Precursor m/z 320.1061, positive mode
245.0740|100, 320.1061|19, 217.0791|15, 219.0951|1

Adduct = [M+H]+
Neutral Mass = 319.0991
Formula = C15H17N3O3S
Smiles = N#Cc1cc2c(nc1SCC(=O)NCC(=O)O)CCCCC2
Instrument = Orbitrap ID-X
Collision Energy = NCE 20
